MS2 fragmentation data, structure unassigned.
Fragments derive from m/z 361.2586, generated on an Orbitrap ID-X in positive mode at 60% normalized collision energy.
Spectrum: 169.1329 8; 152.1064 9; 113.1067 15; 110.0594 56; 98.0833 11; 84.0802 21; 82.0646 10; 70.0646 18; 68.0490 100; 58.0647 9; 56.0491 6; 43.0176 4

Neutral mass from [M+H]+: 361.2586 - 1.0073 = 360.2513 Da.
At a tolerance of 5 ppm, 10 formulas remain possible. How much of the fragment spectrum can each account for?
C13H29FN10O +0.9 ppm, 100%
C20H32N4O2 -3.3 ppm, 100%
C16H28N10 +4.1 ppm, 71%
Tied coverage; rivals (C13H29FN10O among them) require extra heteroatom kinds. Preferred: C20H32N4O2, -3.3 ppm, RDBE 7.
Fragment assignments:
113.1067 C6H13N2+, loss of C14H20N2O2
110.0594 C6H8NO+, loss of C14H25N3O
98.0833 C5H10N2+, loss of C15H23N2O2
84.0802 C5H10N+, loss of C15H23N3O2; tetrahydropyridinium (piperidine type)
82.0646 C5H8N+, loss of C15H25N3O2
70.0646 C4H8N+, loss of C16H25N3O2
68.0490 C4H6N+, loss of C16H27N3O2
Substructure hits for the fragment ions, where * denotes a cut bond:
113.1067 *CN1CCN(C)CC1
110.0594 *Cc1c(C)noc1C
98.0833 *N1CCN(C)CC1
82.0646 *C1CCN(*)CC1
The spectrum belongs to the C20H32N4O2 compound Cc1noc(C)c1CN1CCC(OCC#CCN2CCN(C)CC2)CC1.
